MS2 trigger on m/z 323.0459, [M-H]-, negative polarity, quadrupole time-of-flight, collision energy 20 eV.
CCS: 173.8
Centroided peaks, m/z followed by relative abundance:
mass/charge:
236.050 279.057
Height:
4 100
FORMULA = C12H12N4O5S
SMILES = Cn1nc(NS(=O)(=O)c2cccc(C(N)=O)c2)cc1C(=O)O
